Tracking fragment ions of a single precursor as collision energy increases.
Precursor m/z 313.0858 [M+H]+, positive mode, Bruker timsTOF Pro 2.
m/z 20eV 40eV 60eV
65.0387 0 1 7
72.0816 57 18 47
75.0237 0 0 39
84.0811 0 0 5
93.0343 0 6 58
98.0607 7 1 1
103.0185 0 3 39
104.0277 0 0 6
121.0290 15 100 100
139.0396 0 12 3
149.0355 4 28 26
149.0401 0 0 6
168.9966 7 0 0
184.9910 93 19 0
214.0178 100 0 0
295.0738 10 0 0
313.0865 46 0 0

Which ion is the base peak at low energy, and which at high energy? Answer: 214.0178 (C8H8NO4S+) and 121.0290 (C7H5O2+), respectively.
fragments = 214.0178 C8H8NO4S+, 184.9910 C7H5O4S+, 121.0290 C7H5O2+, 103.0185 C7H3O+, 93.0343 C6H5O+, 75.0237 C6H3+, 72.0816 C4H10N+
formula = C13H16N2O5S
smiles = CN(C(=O)CNS(=O)(=O)c1ccc(C(=O)O)cc1)C1CC1
name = 4-({[cyclopropyl(methyl)carbamoyl]methyl}sulfamoyl)benzoic acid
